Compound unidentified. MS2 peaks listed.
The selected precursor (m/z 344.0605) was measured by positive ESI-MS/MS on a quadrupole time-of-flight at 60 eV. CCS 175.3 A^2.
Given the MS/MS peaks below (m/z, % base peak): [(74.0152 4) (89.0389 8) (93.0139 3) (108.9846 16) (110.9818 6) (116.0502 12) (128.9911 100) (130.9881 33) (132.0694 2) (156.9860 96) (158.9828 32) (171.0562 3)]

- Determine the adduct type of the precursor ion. [M+H]+
- Formula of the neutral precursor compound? C17H11ClFN3O2
- Propose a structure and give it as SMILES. O=C(Nc1cccc(Oc2cnccn2)c1)c1cc(Cl)ccc1F
- Name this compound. 5-chloro-2-fluoro-N-[3-(pyrazin-2-yloxy)phenyl]benzamide
